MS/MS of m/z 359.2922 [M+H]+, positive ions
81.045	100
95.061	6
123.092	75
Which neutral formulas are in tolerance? C22H37F3 (+0.5 ppm), C20H34N6 (+1.2 ppm), C17H35FN6O (-2.0 ppm), C24H38O2 (-6.3 ppm), C20H39FN2S (+8.7 ppm); 9 CHNOPSFCl formulas within 10 ppm. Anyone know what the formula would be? C20H34N6. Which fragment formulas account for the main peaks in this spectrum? 123.092 C7H11N2+, 95.061 C5H7N2+, 81.045 C4H5N2+. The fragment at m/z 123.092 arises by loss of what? C13H24N4. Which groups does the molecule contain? tertiary amine, piperidine, imidazole, pyrazole. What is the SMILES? CCN1CCCC(CN(C)Cc2nccn2C(C)C)C1c1cnn(C)c1. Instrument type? Bruker timsTOF Pro 2. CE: 60 eV. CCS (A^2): 189.2.
